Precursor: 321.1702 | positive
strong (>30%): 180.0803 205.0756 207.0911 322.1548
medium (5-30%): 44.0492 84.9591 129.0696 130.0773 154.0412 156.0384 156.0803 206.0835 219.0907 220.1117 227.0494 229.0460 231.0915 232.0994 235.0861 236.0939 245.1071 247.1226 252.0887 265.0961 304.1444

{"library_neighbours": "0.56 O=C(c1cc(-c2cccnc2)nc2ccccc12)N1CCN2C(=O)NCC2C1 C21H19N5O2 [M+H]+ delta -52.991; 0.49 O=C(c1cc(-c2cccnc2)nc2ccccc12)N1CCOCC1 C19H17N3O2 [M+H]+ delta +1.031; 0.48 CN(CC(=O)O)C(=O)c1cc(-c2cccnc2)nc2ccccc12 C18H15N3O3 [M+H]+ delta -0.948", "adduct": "[M+H]+", "formula": "C19H20N4O", "class": "Organoheterocyclic compounds > Piperidines > Phenylpiperidines", "groups": "amide, secondary amine, benzene ring, piperidine, pyrazole", "smiles": "NC(=O)c1cccc2cn(-c3ccc(C4CCCNC4)cc3)nc12", "name": "Niraparib", "instrument": "Orbitrap ID-X", "collision_energy": "NCE 60%"}
